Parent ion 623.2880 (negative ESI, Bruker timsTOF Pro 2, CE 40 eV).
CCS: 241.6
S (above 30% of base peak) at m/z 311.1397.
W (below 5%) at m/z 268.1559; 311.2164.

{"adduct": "[2M-H]-", "neutral_mass": "312.1474", "formula": "C18H20N2O3", "smiles": "c1ccc(C(=O)N2CCC3(CC2)CC3C(=O)O)c2ccn(C)c12"}
